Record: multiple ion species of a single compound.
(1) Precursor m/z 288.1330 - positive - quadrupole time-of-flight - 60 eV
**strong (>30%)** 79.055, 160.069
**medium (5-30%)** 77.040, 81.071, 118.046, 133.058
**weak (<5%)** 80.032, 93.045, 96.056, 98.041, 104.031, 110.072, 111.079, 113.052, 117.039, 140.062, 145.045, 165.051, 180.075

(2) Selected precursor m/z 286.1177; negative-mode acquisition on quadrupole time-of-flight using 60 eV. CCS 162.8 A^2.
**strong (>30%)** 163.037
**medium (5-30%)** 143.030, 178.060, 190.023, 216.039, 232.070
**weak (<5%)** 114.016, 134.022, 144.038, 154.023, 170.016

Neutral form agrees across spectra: 287.1257 from 288.1330 as [M+H]+; 287.1250 from 286.1177 as [M-H]-.
1. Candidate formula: C13H16F3N3O
2. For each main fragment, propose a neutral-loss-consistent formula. from the [M+H]+ precursor, 180.075 C6H9F3N3+, 93.045 C5H5N2+, 81.071 C6H9+
3. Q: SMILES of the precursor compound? Cc1c(C(F)(F)F)nn(C)c1NC(=O)C1CC=CCC1
4. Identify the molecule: N-[1,4-dimethyl-3-(trifluoromethyl)-1H-pyrazol-5-yl]cyclohex-3-ene-1-carboxamide
